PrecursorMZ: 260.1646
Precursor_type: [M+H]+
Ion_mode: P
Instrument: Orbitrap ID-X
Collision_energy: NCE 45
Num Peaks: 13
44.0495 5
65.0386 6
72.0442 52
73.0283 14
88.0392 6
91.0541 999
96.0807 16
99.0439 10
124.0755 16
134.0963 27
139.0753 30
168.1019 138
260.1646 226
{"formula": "C16H21NO2", "smiles": "c1ccc(CN2CC3CCC(C2)C32OCCO2)cc1"}
